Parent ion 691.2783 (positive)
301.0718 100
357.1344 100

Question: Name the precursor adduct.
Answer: [2M+Na]+
Question: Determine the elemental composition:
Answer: C16H19FN4O3
Question: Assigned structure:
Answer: C(NC(=O)c1ncn(C(C)(C)C)n1)C(C(=O)O)c1ccc(F)cc1
Question: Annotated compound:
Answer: 3-[(1-tert-butyl-1H-1,2,4-triazol-3-yl)formamido]-2-(4-fluorophenyl)propanoic acid
Question: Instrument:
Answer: Bruker timsTOF Pro 2
Question: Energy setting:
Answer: 60 eV
Question: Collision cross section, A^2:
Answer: 266.4
